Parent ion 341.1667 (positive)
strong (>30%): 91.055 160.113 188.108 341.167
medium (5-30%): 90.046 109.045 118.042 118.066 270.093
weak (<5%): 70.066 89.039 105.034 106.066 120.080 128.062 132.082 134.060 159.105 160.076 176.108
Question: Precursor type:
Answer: [M+H]+
Question: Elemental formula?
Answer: C20H21FN2O2
Question: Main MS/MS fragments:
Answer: 270.093 C16H13FNO2+, 160.113 C11H14N+, 159.105 C11H13N+, 118.066 C8H8N+, 118.042 C8H6O+, 109.045 C7H6F+, 91.055 C7H7+, 90.046 C7H6+
Question: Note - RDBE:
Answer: 11
Question: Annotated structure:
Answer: O=C(Cc1ccccc1F)NCc1ccc(C(=O)N2CCCC2)cc1
Question: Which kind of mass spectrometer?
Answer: Bruker timsTOF Pro 2
Question: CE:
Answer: 20/40/60 eV combined
Question: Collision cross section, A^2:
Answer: 187.4
